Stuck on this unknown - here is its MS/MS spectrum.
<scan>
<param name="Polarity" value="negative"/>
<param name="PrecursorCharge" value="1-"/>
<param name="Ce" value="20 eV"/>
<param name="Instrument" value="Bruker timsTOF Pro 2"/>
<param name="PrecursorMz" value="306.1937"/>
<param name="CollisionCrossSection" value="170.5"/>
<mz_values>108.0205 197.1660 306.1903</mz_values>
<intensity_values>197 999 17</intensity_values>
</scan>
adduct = [M-H]-
precursor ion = C15H24N5O2-
fragments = 197.1660 C11H21N2O-; 108.0205 C4H2N3O-
formula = C15H25N5O2
rdbe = 6
smiles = CC(C)C(C)NC(=O)C1CCN(C(=O)Nc2cn[nH]c2)CC1
